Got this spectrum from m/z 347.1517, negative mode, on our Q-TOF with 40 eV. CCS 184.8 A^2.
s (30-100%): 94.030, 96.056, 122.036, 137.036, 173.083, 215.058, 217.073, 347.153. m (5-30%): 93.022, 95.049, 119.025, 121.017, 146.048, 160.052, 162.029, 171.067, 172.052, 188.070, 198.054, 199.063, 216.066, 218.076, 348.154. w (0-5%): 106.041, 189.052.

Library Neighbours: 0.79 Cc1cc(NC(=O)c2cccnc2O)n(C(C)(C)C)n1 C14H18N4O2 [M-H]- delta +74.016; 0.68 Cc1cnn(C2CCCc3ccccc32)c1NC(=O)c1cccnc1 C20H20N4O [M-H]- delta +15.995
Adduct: [M-H]-
Candidate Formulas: C20H20N4O2 (+1.0 ppm), C18H25N2O3P (-3.7 ppm), C18H30Cl2O2 (-9.5 ppm); 62 CHNOPSFCl formulas within 10 ppm
Formula: C20H20N4O2
Fragments: 217.073 C10H9N4O2-; 215.058 C10H7N4O2-; 173.083 C9H9N4-; 96.056 C4H6N3-; 94.030 C5H4NO-
Smiles: Cc1cnn(C2CCCc3ccccc32)c1NC(=O)c1cccnc1O
Name: 2-hydroxy-N-[4-methyl-1-(1,2,3,4-tetrahydronaphthalen-1-yl)-1H-pyrazol-5-yl]pyridine-3-carboxamide
